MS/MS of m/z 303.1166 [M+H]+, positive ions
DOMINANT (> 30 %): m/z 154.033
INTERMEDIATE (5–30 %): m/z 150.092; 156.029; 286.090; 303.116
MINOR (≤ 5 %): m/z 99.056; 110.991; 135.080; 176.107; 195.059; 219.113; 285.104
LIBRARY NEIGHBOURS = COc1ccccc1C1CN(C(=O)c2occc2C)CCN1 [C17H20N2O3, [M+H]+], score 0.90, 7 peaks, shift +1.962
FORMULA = C16H18N2O2S
SMILES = COc1ccccc1C1CN(C(=O)c2cccs2)CCN1
INSTRUMENT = Bruker timsTOF Pro 2
COLLISION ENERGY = 20 eV
CCS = 171.8
